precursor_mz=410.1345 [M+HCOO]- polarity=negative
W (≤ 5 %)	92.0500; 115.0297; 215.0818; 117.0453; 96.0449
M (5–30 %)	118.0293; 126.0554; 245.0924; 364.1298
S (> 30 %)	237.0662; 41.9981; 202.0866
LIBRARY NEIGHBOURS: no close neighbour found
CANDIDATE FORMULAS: C11H25ClFN3O7 (-0.6 ppm), C12H23N5O6S (-1.7 ppm), C12H26ClF2N3O3S (+3.2 ppm), C20H19N3O4 (-3.4 ppm), C11H26F2N3O4PS (+3.6 ppm); 46 CHNOPSFCl formulas within 5 ppm
FORMULA: C20H19N3O4
DIAGNOSTIC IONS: 41.9981 = cyanate
SMILES: O=C(NC(CO)C1CC1)c1ccc2c(=O)n(-c3ccccc3)c(=O)[nH]c2c1
INSTRUMENT: Orbitrap ID-X
COLLISION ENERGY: NCE 60
